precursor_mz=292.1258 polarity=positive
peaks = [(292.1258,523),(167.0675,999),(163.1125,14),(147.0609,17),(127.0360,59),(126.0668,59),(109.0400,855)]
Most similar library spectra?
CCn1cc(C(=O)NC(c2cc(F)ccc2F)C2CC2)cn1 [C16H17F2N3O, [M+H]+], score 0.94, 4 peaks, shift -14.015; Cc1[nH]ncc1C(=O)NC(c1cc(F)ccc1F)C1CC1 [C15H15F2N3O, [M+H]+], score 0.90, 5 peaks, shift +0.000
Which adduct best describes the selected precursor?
[M+H]+
Composition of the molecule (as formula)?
C15H15F2N3O
Ring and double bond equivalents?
9
Inferred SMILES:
Cn1cc(C(=O)NC(c2cc(F)ccc2F)C2CC2)cn1
Instrument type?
Bruker timsTOF Pro 2
Which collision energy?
20 eV
CCS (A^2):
164.7
